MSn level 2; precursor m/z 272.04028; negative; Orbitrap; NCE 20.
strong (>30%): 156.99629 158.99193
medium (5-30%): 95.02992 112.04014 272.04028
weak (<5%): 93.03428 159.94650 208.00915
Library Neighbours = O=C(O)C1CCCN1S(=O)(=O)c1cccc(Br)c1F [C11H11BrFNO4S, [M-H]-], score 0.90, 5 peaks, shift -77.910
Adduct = [M-H]-
Neutral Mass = 273.0471
Formula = C11H12FNO4S
Fragments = 158.99193 C6H4FO2S-; 112.04014 C5H6NO2-; 95.02992 C6H4F-
Smiles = O=C(O)C1CCCN1S(=O)(=O)c1ccccc1F
